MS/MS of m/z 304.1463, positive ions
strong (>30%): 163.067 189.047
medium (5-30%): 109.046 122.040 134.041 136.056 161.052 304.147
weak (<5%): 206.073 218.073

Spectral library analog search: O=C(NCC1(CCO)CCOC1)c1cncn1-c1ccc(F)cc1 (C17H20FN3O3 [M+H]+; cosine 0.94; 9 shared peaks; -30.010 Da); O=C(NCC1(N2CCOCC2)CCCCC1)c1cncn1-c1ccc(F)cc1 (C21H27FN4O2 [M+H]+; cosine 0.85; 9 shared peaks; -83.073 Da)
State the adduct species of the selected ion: [M+H]+
Formulas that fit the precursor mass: C11H21F4N3S (-0.7 ppm), C8H20ClF2N7O (+1.4 ppm), C16H18FN3O2 (+2.4 ppm), C13H22ClF4N (+4.4 ppm), C16H21N3OS (-5.0 ppm); 27 CHNOPSFCl formulas within 10 ppm
Identify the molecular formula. C16H18FN3O2
Main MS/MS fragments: 218.073 C11H9FN3O+, 189.047 C10H6FN2O+, 163.067 C9H8FN2+, 161.052 C9H6FN2+, 109.046 C7H6F+
Resolved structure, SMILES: O=C(NCC1CCCOC1)c1cncn1-c1ccc(F)cc1
MS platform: Bruker timsTOF Pro 2
Which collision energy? 40 eV
CCS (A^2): 173.3
